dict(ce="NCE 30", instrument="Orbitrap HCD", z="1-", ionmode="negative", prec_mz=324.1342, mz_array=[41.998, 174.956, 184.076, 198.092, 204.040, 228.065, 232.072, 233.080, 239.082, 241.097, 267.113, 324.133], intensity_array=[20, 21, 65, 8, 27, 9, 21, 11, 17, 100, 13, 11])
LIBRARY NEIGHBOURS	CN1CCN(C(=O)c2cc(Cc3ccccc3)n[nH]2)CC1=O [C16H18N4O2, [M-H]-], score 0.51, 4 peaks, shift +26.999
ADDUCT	[M-H]-
FORMULA	C18H19N3O3
FRAGMENTS	267.113 C16H15N2O2-, 241.097 C14H13N2O2-, 239.082 C14H11N2O2-, 233.080 C11H11N3O3-, 232.072 C11H10N3O3-, 204.040 C9H6N3O3-, 184.076 C12H10NO-, 41.998 CNO-
SMILES	CNC(=O)c1cc(C(=O)NC2CC2)cn(Cc2ccccc2)c1=O
